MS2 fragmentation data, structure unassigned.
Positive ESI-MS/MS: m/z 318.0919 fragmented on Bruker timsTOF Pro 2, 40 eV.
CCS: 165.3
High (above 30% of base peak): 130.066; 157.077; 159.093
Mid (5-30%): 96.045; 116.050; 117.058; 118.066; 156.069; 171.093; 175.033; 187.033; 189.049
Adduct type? [M+H]+
Molecular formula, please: C15H15N3O3S
Inferred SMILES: Cc1cc(CS(=O)(=O)c2nccn2-c2ccccc2C)no1
